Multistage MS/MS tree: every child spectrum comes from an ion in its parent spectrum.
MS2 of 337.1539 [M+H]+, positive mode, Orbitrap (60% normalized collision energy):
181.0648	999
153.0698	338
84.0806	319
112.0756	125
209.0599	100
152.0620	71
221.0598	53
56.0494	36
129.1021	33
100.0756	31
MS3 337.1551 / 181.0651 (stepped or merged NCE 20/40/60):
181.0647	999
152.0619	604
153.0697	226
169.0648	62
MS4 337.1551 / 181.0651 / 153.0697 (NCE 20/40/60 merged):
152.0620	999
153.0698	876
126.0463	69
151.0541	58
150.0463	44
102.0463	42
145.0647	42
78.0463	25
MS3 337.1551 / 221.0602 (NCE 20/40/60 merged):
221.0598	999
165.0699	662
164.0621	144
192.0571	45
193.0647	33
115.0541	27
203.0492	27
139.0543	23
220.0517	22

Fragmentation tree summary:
C20H21N2O3+, minus C7H12N2O2 gives C13H9O+, minus CO gives C12H9+
C20H21N2O3+, minus C5H12N2O gives C15H9O2+
Formula: C20H20N2O3
Smiles: NC(=O)C1CCCN(C(=O)Cc2cc3c(ccc4ccccc43)o2)C1
Name: 1-(2-{naphtho[2,1-b]furan-2-yl}acetyl)piperidine-3-carboxamide
